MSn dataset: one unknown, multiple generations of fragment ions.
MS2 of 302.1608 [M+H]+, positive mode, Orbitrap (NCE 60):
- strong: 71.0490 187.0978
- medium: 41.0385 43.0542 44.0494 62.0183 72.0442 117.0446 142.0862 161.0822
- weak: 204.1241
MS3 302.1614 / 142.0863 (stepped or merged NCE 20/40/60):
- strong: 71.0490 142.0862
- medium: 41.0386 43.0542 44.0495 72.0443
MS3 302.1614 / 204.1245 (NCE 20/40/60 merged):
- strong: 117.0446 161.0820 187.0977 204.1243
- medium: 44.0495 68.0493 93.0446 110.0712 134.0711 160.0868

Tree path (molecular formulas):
C15H20N5O2+, minus C8H8N4 gives C7H12NO2+
C15H20N5O2+, minus C5H6O2 gives C10H14N5+
FORMULA	C15H19N5O2
SMILES	O=C(NCCNc1cc(-n2cccc2)ncn1)C1CCCO1
